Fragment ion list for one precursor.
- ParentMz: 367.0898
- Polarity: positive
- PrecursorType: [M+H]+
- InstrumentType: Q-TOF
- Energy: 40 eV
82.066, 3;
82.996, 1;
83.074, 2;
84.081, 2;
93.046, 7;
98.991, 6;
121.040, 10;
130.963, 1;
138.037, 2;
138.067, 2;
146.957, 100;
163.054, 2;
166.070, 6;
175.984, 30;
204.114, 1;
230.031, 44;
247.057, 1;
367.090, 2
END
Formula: C15H18N4O3S2
Smiles: O=C(Cc1cncnc1)NC1CCCN(S(=O)(=O)c2cccs2)C1
